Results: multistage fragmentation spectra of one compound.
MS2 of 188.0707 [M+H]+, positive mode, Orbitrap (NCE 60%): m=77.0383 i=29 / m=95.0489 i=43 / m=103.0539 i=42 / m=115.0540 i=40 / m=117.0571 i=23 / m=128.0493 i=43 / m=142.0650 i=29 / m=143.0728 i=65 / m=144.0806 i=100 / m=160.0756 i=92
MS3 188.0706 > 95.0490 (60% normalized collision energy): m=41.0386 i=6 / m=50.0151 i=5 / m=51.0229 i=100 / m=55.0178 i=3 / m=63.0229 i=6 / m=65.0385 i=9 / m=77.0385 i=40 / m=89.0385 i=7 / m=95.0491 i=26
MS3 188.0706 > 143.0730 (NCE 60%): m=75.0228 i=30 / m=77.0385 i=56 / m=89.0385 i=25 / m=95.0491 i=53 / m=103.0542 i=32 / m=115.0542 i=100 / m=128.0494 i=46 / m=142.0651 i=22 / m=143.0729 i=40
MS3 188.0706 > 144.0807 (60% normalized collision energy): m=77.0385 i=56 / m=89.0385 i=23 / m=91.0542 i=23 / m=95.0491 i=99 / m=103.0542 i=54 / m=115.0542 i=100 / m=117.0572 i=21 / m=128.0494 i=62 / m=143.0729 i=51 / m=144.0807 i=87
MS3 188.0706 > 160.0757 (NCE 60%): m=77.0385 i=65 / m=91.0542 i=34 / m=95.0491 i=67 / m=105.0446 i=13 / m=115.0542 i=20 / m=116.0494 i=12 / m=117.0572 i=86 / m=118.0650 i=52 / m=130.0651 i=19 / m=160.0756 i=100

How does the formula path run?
C11H10NO2+ -(CHO2)-> C10H9N+
C11H10NO2+ -(CO2)-> C10H10N+
C11H10NO2+ -(CO)-> C10H10NO+
formula: C11H9NO2
class: Organoheterocyclic compounds > Quinolines and derivatives
smiles: Cc1cc(C(=O)O)c2ccccc2n1
